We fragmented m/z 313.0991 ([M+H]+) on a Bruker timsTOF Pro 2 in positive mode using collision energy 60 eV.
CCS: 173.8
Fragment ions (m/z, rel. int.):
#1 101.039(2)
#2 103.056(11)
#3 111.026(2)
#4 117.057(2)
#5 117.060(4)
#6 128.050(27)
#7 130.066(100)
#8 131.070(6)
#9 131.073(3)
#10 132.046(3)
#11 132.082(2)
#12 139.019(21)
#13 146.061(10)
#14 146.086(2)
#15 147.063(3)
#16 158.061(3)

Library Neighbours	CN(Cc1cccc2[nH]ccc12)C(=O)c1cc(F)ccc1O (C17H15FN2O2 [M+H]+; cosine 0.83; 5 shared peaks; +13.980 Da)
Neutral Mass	312.0910
Formula	C17H13FN2O3
Precursor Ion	C17H14FN2O3+
Fragments	146.061 C9H8NO+; 139.019 C7H4FO2+; 131.073 C9H9N+; 128.050 C9H6N+
Groups	amide; phenol; benzene ring; pyridine; aryl fluoride
Smiles	O=C(NCc1cc(=O)[nH]c2ccccc12)c1c(O)cccc1F
